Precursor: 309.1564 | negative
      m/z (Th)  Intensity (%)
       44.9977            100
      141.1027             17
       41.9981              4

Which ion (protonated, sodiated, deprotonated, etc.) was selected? [M+HCOO]-
Formula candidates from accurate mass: C13H28OS2 (+0.2 ppm), C8H21ClN8 (+1.6 ppm), C13H20N4O2 (-1.6 ppm), C12H24O6 (+3.4 ppm)
Molecular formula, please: C13H20N4O2
Precursor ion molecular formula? C14H21N4O4-
Identify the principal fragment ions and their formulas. 141.1027 C7H13N2O-; 41.9981 CNO-
Structure, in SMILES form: Cn1cc(CC(=O)NC2(C(N)=O)CCCCC2)cn1
Instrument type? Orbitrap ID-X
Collision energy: 60% (normalized)
